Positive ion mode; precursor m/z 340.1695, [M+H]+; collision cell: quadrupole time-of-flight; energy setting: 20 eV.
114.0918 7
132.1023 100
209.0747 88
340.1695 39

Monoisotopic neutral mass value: 339.1617
What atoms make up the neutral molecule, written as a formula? C16H25N3O3S
Predicted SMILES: CC(O)C1CN(C(=O)Nc2ncc(C3CCCCC3)s2)CCO1
